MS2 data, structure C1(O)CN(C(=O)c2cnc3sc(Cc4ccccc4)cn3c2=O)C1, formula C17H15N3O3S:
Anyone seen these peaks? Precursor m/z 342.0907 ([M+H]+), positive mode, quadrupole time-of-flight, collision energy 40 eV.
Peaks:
<mz>271.037 269.039 203.045 201.049 174.037 147.027</mz>
<intensity>7 90 6 100 2 14</intensity>
<ann>"" "C14H9N2O2S+" "" "" "" ""</ann>
